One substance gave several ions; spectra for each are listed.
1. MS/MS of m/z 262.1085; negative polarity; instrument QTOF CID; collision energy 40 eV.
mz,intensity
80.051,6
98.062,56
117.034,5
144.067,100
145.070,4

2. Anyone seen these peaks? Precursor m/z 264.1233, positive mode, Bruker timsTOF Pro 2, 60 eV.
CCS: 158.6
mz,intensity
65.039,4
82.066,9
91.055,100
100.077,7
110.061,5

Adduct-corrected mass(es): 263.1158 from 262.1085 as [M-H]-; 263.1160 from 264.1233 as [M+H]+.
Q: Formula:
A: C14H17NO4
Q: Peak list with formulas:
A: from the [M+H]+ precursor, 110.061 C6H8NO+; 100.077 C5H10NO+; 91.055 C7H7+; 82.066 C5H8N+; 65.039 C5H5+
Q: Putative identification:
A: 3-hydroxy-1-(2-phenylacetyl)piperidine-3-carboxylic acid
Q: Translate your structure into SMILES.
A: OC1(C(=O)O)CCCN(C(=O)Cc2ccccc2)C1
